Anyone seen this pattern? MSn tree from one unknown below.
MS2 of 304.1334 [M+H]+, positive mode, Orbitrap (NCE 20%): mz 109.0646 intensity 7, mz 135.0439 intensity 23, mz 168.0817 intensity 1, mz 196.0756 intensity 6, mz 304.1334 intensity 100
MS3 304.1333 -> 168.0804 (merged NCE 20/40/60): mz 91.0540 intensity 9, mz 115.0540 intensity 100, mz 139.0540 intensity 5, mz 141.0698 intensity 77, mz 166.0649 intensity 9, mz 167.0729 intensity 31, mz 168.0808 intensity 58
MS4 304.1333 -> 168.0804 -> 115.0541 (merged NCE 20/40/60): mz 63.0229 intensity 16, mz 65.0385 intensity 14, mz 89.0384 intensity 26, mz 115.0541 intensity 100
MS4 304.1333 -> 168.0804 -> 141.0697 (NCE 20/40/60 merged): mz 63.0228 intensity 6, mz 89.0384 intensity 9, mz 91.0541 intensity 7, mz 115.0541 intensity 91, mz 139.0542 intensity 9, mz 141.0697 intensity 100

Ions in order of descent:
C20H18NO2+ -(C8H8O2)-> C12H10N+ -(C3H3N)-> C9H7+
C20H18NO2+ -(C8H8O2)-> C12H10N+ -(CHN)-> C11H9+
{"formula": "C20H17NO2", "smiles": "COc1cccc(C(=O)Nc2cccc(-c3ccccc3)c2)c1"}
